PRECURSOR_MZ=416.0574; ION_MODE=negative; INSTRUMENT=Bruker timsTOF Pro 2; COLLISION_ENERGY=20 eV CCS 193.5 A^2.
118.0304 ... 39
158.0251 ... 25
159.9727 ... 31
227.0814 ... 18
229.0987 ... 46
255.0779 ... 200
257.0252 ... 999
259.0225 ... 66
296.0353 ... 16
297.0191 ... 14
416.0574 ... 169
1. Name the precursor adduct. [M-H]-
2. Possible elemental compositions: C20H17Cl2N3O3 (0.0 ppm), C10H20ClN7O5S2 (-2.2 ppm), C14H19Cl2F2N3O5 (-5.5 ppm), C13H21ClF5NO2S2 (+5.8 ppm), C17H18Cl2F5NO (-9.3 ppm); 247 CHNOPSFCl formulas within 10 ppm
3. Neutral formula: C20H17Cl2N3O3
4. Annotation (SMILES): O=C(Nc1ccc(Cl)cc1Cl)C1CCCN1C(=O)Cc1noc2ccccc12
